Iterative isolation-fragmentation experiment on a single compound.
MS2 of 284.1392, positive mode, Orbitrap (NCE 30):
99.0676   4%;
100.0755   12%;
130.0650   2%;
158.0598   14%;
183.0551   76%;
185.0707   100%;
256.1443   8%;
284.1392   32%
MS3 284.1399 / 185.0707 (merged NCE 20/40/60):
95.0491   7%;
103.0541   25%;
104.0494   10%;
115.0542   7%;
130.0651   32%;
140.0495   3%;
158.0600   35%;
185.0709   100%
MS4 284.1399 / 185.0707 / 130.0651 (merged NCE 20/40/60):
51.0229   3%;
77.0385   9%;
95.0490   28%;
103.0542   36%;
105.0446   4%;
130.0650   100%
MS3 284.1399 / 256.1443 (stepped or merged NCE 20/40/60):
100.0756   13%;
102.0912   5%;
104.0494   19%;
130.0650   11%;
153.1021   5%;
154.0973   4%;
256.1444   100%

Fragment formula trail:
C16H18N3O2+, minus C5H9NO gives C11H9N2O+, minus C2HNO gives C9H8N+
C16H18N3O2+, minus CO gives C15H18N3O+
{"adduct": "[M+H]+", "formula": "C16H17N3O2", "smiles": "CC1CN(C(=O)c2cncnc2-c2ccccc2)CCO1"}
